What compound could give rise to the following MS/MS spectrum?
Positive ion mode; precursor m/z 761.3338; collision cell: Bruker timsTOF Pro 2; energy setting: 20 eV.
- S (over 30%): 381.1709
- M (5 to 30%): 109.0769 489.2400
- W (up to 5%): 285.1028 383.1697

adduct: [2M+H]+
formula: C16H24N6O3S
smiles: CCn1cc(CN(C(=O)c2cc3n(n2)CCN(C)S3(=O)=O)C(C)C)cn1
